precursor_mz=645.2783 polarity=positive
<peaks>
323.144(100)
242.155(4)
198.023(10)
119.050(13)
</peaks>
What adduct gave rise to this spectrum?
[2M+H]+
Anyone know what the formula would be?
C16H22N2O3S
Putative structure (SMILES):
NS(=O)(=O)Cc1cccc(C(=O)N2CCCC2C2CCC2)c1
Instrument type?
Bruker timsTOF Pro 2
Collision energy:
20/40/60 eV combined
Collision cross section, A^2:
240.6
